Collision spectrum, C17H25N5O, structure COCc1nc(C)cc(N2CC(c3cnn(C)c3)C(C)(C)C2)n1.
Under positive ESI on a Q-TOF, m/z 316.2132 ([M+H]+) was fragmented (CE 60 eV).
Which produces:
178.1346: 0.13
162.1038: 0.14
160.0891: 0.16
148.0876: 0.17
147.0796: 0.21
146.0715: 0.14
135.0894: 0.38
134.0718: 0.17
133.0766: 0.16
120.0704: 0.29
119.0614: 0.55
109.0766: 0.18
107.0616: 1.00
94.0659: 0.37
93.0453: 0.58
81.0455: 0.22
80.0503: 0.37
